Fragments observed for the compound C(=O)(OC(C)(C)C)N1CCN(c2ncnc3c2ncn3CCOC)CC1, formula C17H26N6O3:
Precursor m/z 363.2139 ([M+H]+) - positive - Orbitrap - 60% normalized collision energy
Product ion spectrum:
- 57.0696,"20" (C4H9+)
- 59.0489,"9" (C3H7O+)
- 70.0647,"20" (C4H8N+)
- 135.0663,"3" (C6H7N4+)
- 136.0614,"6" (C5H6N5+)
- 162.0770,"75" (C7H8N5+)
- 176.0925,"4" (C8H10N5+)
- 188.0928,"8" (C9H10N5+)
- 194.1035,"13" (C8H12N5O+)
- 220.1192,"100" (C10H14N5O+)
- 231.1349,"3" (C11H15N6+)
- 246.1349,"3" (C12H16N5O+)
- 263.1613,"17" (C12H19N6O+)
